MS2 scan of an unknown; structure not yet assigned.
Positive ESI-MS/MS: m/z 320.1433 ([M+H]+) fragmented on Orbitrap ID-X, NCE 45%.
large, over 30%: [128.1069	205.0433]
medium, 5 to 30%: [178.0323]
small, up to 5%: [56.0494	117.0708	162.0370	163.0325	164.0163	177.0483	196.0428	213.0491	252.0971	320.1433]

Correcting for [M+H]+, the parent compound comes out at 320.1433 - 1.0073 = 319.1360 Da.
Mass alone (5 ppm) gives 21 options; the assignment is C16H21N3O2S, error +1.8 ppm, RDBE 8.
Formulas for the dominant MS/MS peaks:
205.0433 C10H9N2OS+, loss of C6H13NO
128.1069 C7H14NO+, loss of C9H8N2OS
56.0494 C3H6N+, loss of C13H16N2O2S
Result: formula C16H21N3O2S, SMILES CC1OCCN(Cc2nc3sc4c(c3c(=O)[nH]2)CCC4)C1C
